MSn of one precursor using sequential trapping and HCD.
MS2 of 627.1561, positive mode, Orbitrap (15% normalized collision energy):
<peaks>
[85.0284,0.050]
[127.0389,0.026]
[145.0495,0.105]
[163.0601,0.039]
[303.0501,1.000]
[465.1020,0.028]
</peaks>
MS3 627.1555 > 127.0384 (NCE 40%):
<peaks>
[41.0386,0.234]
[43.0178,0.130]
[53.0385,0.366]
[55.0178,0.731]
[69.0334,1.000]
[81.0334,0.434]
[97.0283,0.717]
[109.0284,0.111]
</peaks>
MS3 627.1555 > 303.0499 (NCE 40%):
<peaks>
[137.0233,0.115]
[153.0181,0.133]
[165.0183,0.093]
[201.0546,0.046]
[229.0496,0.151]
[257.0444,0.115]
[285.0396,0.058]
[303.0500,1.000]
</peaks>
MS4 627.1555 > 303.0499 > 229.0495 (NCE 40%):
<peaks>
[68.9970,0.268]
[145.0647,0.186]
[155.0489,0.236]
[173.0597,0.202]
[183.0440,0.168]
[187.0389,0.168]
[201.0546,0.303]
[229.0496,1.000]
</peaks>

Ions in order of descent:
C27H31O17+ -(C21H24O14)-> C6H7O3+
C27H31O17+ -(C12H20O10)-> C15H11O7+
1. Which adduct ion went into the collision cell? [M+H]+
2. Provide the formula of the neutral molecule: C27H30O17
3. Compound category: Phenylpropanoids and polyketides > Flavonoids
4. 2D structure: O=c1c(OC2OC(COC3OC(CO)C(O)C(O)C3O)C(O)C(O)C2O)c(-c2ccc(O)c(O)c2)oc2cc(O)cc(O)c12
5. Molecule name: Quercetin 3-gentiobioside
